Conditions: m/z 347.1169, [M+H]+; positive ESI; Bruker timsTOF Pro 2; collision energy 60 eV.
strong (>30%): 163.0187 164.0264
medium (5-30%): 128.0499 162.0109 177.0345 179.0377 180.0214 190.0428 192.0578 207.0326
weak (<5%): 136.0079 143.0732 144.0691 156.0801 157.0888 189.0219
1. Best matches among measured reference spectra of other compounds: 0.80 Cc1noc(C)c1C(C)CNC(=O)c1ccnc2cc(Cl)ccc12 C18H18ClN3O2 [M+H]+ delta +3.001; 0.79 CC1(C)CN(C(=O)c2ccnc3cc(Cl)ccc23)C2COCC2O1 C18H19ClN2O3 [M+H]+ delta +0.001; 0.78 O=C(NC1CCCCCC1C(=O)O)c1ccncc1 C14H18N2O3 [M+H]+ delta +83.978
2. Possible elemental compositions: C10H19N8O2PS (+2.0 ppm), C18H19ClN2O3 (+3.5 ppm), C12H20ClN6O2P (+6.5 ppm), C13H19ClF4N2O2 (+7.2 ppm); 91 CHNOPSFCl formulas within 10 ppm
3. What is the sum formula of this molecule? C18H19ClN2O3
4. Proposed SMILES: O=C(NC1CCOC12CCOCC2)c1ccnc2cc(Cl)ccc12
